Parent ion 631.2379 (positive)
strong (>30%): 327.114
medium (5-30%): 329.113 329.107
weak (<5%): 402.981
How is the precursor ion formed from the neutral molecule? [2M+Na]+
Mass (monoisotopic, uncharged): 304.1245
Assigned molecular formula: C16H20N2O2S
Formula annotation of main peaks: 327.114 C16H20N2NaO2S+
Instrument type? Bruker timsTOF Pro 2
Collision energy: stepped 20/40/60 eV
